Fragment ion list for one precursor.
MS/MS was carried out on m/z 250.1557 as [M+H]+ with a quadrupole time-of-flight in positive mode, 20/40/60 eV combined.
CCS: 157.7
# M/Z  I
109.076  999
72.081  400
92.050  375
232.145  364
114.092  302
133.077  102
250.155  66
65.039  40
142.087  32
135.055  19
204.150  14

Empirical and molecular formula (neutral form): C13H19N3O2. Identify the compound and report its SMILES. CC(=O)NC(C(=O)Nc1cccc(C)n1)C(C)C.
